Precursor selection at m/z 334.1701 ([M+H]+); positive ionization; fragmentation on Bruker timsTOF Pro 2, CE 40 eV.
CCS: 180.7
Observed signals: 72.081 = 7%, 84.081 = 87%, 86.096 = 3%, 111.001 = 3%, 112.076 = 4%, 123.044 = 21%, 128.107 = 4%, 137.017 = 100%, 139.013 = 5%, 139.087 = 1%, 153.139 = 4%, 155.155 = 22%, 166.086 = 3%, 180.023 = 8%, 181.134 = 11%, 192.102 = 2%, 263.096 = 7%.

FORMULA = C16H23N5OS
SMILES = O=C(NCc1cn2ccsc2n1)N1CCCC1CN1CCCC1
